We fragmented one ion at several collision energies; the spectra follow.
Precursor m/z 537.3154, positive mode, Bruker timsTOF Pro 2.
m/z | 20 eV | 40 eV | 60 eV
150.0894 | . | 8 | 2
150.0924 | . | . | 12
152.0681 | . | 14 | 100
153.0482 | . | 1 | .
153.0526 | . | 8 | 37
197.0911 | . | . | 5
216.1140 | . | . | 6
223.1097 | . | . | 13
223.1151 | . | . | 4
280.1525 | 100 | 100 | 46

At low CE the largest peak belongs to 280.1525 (C13H23NNaO4+); by high CE, 152.0681 (C6H11NNaO2+) is largest.
Adduct	[2M+Na]+
Fragments	280.1525 C13H23NNaO4+, 152.0681 C6H11NNaO2+, 150.0924 C9H12NO+
Formula	C13H23NO4
Smiles	CC(C)(NC(=O)COCC1CC1)C(C)(C)C(=O)O
